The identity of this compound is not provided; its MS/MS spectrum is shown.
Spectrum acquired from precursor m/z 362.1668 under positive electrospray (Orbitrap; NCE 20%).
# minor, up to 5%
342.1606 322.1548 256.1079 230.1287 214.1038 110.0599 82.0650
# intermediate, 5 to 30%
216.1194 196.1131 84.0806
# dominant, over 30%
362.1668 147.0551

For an [M+H]+ ion, the uncharged species has mass 362.1668 - 1.0073 = 361.1595 Da.
Mass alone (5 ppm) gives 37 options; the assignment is C19H21F2N3O2, error -1.8 ppm, RDBE 10.
Consistent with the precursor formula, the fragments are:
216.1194 C11H16F2NO+, loss of C8H6N2O
214.1038 C11H14F2NO+, loss of C8H8N2O
196.1131 C11H15FNO+, loss of C8H7FN2O
147.0551 C8H7N2O+, loss of C11H15F2NO
84.0806 C5H10N+, loss of C14H12F2N2O2; tetrahydropyridinium (piperidine type)
Annotation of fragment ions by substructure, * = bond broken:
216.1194 *C1CCN(C(=O)CC2CC(F)(F)C2)CC1
214.1038 *C1CCN(C(=O)CC2CC(F)(F)C2)CC1
147.0551 *n1cnc2ccccc2c1=O
84.0806 *C1CCN(*)CC1
Solution: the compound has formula C19H21F2N3O2 and SMILES C1C(CC(=O)N2CCC(n3cnc4ccccc4c3=O)CC2)CC1(F)F.
